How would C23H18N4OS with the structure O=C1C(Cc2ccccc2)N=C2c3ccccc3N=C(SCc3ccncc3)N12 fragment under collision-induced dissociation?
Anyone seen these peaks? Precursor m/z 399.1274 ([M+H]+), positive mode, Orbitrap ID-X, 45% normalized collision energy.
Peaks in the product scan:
# +++ above 30% of base peak
91.0540	131.0489	275.0926	276.1130
# ++ 5-30%
92.0492	93.0571	103.0540	124.0213	146.0710	177.0354	202.0431	230.0379	246.1024	248.1180	269.0854	274.0972	278.0745	307.0757	371.1316	399.1263
